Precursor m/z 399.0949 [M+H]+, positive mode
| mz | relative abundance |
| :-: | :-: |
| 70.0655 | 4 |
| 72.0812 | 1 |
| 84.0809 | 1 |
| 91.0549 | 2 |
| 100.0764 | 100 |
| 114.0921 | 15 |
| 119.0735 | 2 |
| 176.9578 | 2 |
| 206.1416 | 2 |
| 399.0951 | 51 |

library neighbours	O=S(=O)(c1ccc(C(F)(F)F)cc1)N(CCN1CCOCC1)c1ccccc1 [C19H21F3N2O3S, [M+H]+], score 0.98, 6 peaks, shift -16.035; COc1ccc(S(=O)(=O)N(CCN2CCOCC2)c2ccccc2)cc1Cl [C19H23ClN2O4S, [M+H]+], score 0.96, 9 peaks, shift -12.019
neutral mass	398.0867
candidate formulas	C19H15F5N2S (0.0 ppm), C12H20Cl2N6O5 (+1.0 ppm), C11H20ClN6O6P (+1.4 ppm), C18H20ClFN2O3S (+2.3 ppm), C14H20ClFN2O8 (-4.0 ppm); 218 CHNOPSFCl formulas within 10 ppm
formula	C18H20ClFN2O3S
fragments	114.0921 C6H12NO+; 100.0764 C5H10NO+; 70.0655 C4H8N+
diagnostic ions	100.0764 = methylene-morpholinium
rdbe	9
smiles	O=S(=O)(c1ccc(F)c(Cl)c1)N(CCN1CCOCC1)c1ccccc1
instrument	Bruker timsTOF Pro 2
collision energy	stepped 20/40/60 eV
ccs	186.0
